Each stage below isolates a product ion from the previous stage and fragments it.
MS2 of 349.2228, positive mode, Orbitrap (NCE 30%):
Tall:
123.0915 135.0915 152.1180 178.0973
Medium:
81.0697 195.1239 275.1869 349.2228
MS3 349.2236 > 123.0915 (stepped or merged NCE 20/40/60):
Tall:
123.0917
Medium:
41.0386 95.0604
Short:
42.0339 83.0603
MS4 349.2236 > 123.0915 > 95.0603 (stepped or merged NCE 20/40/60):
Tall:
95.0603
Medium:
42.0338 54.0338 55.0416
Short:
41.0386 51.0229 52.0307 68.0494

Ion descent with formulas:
C18H29N4O3+ -(C11H18N2O3)-> C7H11N2+ -(C2H4)-> C5H7N2+
{"adduct": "[M+H]+", "formula": "C18H28N4O3", "smiles": "CCOC(=O)C1CCC(NC(=O)N2CCC(c3cnn(C)c3)C2)CC1"}
